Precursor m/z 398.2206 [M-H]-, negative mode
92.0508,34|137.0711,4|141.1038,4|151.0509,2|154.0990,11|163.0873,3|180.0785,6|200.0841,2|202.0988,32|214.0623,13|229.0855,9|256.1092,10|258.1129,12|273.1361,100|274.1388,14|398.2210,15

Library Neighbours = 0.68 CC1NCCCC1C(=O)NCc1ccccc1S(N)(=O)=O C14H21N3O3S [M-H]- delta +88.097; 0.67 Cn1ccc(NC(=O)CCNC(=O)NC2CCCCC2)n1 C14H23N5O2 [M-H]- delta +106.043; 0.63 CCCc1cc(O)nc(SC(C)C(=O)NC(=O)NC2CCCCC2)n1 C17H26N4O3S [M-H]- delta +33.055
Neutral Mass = 399.2270
Formula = C21H29N5O3
Smiles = Cc1c(NC(=O)CCNC(=O)NC2CCCCC2)c(=O)n(-c2ccccc2)n1C
Name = 3-[(cyclohexylcarbamoyl)amino]-N-(1,5-dimethyl-3-oxo-2-phenyl-2,3-dihydro-1H-pyrazol-4-yl)propanamide
Instrument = Bruker timsTOF Pro 2
Collision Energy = stepped 20/40/60 eV
Ccs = 202.0
